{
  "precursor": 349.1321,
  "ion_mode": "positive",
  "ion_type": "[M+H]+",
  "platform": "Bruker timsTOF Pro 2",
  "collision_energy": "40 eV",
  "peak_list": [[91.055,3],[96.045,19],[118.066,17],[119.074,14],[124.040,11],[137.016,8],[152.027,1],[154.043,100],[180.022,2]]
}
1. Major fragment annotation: 154.043 C8H9ClN+, 137.016 C8H6Cl+, 124.040 C6H6NO2+, 119.074 C8H9N+, 118.066 C8H8N+, 96.045 C5H6NO+
2. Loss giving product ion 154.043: C10H13NO3
3. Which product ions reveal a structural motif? 91.055 = benzyl/tropylium
4. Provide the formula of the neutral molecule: C18H21ClN2O3
5. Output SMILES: Cc1cc(CC(=O)N2CC(c3ccccc3Cl)OCC2(C)C)no1
